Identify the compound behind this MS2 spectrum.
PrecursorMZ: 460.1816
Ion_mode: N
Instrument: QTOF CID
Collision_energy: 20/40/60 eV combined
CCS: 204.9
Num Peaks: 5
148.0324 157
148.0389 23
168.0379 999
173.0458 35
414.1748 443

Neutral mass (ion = [M+HCOO]-): 460.1816 - 44.9982 = 415.1834 Da.
Mass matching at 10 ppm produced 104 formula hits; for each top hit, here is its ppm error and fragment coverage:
C18H24F3N5O3 +0.7 ppm, 100%
C24H25N5S +0.8 ppm, 100%
C21H23F2N5O2 +3.4 ppm, 100%
Fragment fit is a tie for C21H23F2N5O2 and C24H25N5S. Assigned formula C21H23F2N5O2 (+3.4 ppm, RDBE 12).
Interpretation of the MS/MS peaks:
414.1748 C21H22F2N5O2-, loss of formic acid from the adduct (CH2O2)
173.0458 C8H5N4O-, loss of C14H19F2NO3
168.0379 C7H4F2N3-, loss of C15H20N2O4
Cleavage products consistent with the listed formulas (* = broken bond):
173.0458 *CNC(=O)c1ccc2nnc(*)n2c1
168.0379 *c1ccc2nnc(C(F)F)n2c1
Output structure COc1cccc(C(CNC(=O)c2ccc3nnc(C(F)F)n3c2)N2CCCC2)c1, formula C21H23F2N5O2.
